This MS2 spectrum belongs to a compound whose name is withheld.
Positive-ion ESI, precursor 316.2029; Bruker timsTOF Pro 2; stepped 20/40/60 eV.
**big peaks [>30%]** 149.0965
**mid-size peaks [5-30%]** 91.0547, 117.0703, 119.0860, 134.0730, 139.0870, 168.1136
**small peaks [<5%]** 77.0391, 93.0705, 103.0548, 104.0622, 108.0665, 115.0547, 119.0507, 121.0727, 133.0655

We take [M+H]+, so the intact neutral weighs 316.2029 - 1.0073 = 315.1956 Da.
19 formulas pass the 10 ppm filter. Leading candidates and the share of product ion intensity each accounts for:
C15H26FN3O3 -0.6 ppm, 89%
C18H25N3O2 +3.0 ppm, 97%
C15H29N3O2S -7.7 ppm, 88%
C11H22FN9O +7.9 ppm, 94%
C18H25N3O2 (+3.0 ppm, RDBE 8) gives the best fit to the product ions.
Proposed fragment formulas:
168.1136 C8H14N3O+, loss of C10H12O
149.0965 C10H13O+, loss of C8H13N3O
139.0870 C7H11N2O+, loss of C11H15NO
134.0730 C7H8N3+, loss of C11H18O2
119.0860 C9H11+, loss of C9H15N3O2
117.0703 C9H9+, loss of C9H17N3O2
115.0547 C9H7+, loss of C9H19N3O2
91.0547 C7H7+, loss of C11H19N3O2; benzyl/tropylium
Explained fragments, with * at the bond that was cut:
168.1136 *NCC1CCOC1c1ncc[nH]1
149.0965 *C(C)c1ccc(OC)c(C)c1
139.0870 *C1CCOC1c1ncc[nH]1
119.0860 *c1ccc(C(*)C)cc1C
Compound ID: {[(2R,3S)-2-(1H-imidazol-2-yl)oxolan-3-yl]methyl}[1-(4-methoxy-3-methylphenyl)ethyl]amine; molecular formula C18H25N3O2; SMILES COc1ccc(C(C)NCC2CCOC2c2ncc[nH]2)cc1C
